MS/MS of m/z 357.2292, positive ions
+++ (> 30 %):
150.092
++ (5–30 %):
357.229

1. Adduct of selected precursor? [M+H]+
2. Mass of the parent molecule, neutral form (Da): 356.2212
3. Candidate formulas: C20H28N4O2 (+2.0 ppm), C19H33ClN2O2 (-3.2 ppm), C16H34ClFN2O3 (-6.4 ppm), C14H33ClN4O4 (+8.1 ppm), C17H29F5N2 (-8.9 ppm); 35 CHNOPSFCl formulas within 10 ppm
4. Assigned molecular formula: C20H28N4O2
5. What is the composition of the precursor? C20H29N4O2+
6. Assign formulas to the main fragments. 150.092 C9H12NO+
7. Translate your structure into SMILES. CCc1nnc(C23CCCC2CN(Cc2c(C)cc(OC)nc2C)C3)o1
8. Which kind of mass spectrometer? Bruker timsTOF Pro 2
9. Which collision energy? 20 eV
10. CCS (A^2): 190.5
